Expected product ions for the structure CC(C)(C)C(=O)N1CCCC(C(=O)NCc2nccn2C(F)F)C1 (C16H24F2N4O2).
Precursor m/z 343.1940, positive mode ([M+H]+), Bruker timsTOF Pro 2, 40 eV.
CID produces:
84.081 | 34% C5H10N+; 112.076 | 34% C6H10NO+; 123.092 | 34% C7H11N2+; 131.042 | 100% C5H5F2N2+; 148.068 | 88% C5H8F2N3+; 168.139 | 49% C10H18NO+; 196.133 | 20% C11H18NO2+; 259.137 | 32% C11H17F2N4O+
CCS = 173.3
